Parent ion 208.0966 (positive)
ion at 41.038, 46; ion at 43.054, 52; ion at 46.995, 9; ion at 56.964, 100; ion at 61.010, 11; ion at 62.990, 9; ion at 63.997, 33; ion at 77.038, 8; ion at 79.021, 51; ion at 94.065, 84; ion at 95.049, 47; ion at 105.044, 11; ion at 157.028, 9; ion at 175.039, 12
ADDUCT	[M+H]+
NEUTRAL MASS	207.0895
FORMULA	C11H13NO3
FRAGMENTS	95.049 C6H7O+; 94.065 C6H8N+; 43.054 C3H7+
RDBE	6
GROUPS	carboxylic acid; amide; benzene ring
SMILES	c1cc(NC(=O)C(C)C)ccc1C(=O)O
NAME	4-(isobutyrylamino)benzoic acid
INSTRUMENT	Orbitrap ID-X
COLLISION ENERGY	60% (normalized)
